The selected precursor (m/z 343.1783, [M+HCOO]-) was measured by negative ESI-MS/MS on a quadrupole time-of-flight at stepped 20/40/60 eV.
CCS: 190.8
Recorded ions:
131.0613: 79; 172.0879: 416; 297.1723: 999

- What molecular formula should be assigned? C17H22N4O
- Identify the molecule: 3-(1-ethylcyclobutyl)-1-(3-methyl-1-phenyl-1H-pyrazol-4-yl)urea
- Tentative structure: CCC1(NC(=O)Nc2cn(-c3ccccc3)nc2C)CCC1
